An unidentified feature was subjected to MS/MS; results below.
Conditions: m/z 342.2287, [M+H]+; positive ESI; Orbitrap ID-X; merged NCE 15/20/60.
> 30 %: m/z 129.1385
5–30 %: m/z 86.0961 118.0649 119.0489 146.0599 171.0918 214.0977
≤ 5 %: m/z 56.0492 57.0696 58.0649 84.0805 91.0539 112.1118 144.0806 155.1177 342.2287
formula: C19H27N5O
smiles: CC1(C)CN(C(=O)NCc2ccccc2Cn2cccn2)CCCN1
